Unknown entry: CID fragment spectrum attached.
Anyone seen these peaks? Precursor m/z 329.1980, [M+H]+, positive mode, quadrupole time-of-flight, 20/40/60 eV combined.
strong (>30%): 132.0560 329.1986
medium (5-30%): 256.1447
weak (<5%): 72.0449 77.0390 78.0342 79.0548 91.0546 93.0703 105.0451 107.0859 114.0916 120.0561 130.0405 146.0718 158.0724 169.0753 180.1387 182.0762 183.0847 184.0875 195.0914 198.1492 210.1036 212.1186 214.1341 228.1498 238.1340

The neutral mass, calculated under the [M+H]+ assumption, is 329.1980 - 1.0073 = 328.1907 Da.
Even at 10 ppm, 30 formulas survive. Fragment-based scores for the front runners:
C18H24N4O2 +2.4 ppm, 98%
C16H29N2O3P -2.6 ppm, 96%
C11H21FN10O +7.1 ppm, 96%
In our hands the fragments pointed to C18H24N4O2: +2.4 ppm, RDBE 9.
Diagnostic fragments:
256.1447 C15H18N3O+, loss of C3H7NO
228.1498 C14H18N3+, loss of C4H7NO2
146.0718 C8H8N3+, loss of C10H17NO2
132.0560 C7H6N3+, loss of C11H19NO2
120.0561 C6H6N3+, loss of C12H19NO2
105.0451 C6H5N2+, loss of C12H20N2O2
72.0449 C3H6NO+, loss of C15H19N3O
Matched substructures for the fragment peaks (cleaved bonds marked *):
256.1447 *C1CCC(C2CCN(c3ccncc3C#N)CC2)O1
228.1498 *CCC(*)C1CCN(c2ccncc2C#N)CC1
120.0561 *N(*)c1ccncc1C#N
105.0451 *c1ccncc1C#N
The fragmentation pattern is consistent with CN(C)C(=O)C1CCC(C2CCN(c3ccncc3C#N)CC2)O1, formula C18H24N4O2.
